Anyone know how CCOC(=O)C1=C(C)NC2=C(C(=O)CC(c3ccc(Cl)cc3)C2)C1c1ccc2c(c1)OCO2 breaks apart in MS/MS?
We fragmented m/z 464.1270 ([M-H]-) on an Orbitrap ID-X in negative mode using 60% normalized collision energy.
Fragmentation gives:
# ProductMz Relative
91.0181 999
147.0188 273
230.0805 224
270.0672 196
254.0358 179
65.0025 176
178.0858 160
268.0515 145
149.0467 144
109.0285 119
158.0598 114
157.0521 98
93.0336 94
269.0589 72
121.0285 62
